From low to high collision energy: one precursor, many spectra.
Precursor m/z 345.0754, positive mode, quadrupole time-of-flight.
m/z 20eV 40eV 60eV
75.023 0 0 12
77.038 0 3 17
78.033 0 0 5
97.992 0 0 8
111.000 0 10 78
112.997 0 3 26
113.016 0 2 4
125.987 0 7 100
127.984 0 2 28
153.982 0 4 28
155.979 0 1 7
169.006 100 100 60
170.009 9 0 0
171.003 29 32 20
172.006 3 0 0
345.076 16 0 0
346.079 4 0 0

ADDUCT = [M+H]+
FORMULA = C16H13ClN4O3
SMILES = COc1ccc(Cl)cc1C(=O)NCc1nc(-c2ccccn2)no1
